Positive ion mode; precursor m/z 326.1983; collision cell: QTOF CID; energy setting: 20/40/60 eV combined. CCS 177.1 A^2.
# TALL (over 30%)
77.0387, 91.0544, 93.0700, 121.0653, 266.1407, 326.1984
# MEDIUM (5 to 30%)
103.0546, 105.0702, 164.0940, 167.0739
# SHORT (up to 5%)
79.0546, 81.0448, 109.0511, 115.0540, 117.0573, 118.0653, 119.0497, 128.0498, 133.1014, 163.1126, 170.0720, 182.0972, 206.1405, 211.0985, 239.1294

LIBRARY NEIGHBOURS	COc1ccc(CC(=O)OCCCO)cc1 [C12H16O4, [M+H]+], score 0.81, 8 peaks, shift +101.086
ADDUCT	[M+H]+
FORMULA	C18H23N5O
FRAGMENTS	266.1407 C15H16N5+, 121.0653 C8H9O+, 93.0700 C7H9+, 91.0544 C7H7+, 77.0387 C6H5+
SMILES	CC(C)OCc1ccccc1CNc1c(C)c(C)nc2ncnn12
